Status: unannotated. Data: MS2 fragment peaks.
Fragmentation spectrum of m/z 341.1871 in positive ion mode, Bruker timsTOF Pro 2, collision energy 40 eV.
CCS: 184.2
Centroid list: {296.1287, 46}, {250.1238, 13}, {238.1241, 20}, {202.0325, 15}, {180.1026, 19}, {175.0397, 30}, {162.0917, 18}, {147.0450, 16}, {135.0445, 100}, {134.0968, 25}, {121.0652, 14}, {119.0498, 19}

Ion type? [M+H]+
Top-ranked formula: C20H24N2O3
Resolved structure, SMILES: C(=O)(COc1cc(C(=O)N(C)C)ccc1C)Nc1cc(C)cc(C)c1
